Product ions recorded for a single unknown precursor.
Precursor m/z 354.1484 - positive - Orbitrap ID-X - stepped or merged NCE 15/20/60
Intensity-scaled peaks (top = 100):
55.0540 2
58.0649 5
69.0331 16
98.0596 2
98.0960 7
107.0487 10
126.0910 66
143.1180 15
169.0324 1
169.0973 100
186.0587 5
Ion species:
[M+H]+
MONOISOTOPIC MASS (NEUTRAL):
353.1409
What's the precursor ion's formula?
C16H24N3O4S+
Write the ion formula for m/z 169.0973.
C8H13N2O2+
Chemical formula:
C16H23N3O4S
Functional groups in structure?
lactam, sulfone, urea, benzene ring
Can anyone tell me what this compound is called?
1-[(4-methanesulfonylphenyl)methyl]-3-[1-(2-oxopyrrolidin-1-yl)propan-2-yl]urea
2D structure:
O=S(C)(=O)c1ccc(CNC(=O)NC(C)CN2CCCC2=O)cc1
